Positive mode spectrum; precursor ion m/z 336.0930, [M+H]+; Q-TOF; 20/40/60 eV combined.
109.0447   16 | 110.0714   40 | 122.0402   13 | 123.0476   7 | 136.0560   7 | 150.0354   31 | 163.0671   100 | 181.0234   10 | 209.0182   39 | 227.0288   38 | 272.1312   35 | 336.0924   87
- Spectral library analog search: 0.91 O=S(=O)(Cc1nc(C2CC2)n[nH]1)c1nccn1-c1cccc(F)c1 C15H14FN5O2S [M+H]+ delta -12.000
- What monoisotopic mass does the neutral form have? 335.0852
- Elemental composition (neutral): C14H14FN5O2S
- What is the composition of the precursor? C14H15FN5O2S+
- Peak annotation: 227.0288 C9H8FN2O2S+, 209.0182 C9H6FN2OS+, 163.0671 C9H8FN2+, 110.0714 C5H8N3+, 109.0447 C7H6F+
- Precursor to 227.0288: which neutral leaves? C5H7N3
- Propose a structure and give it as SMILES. CCc1nc(CS(=O)(=O)c2nccn2-c2cccc(F)c2)n[nH]1
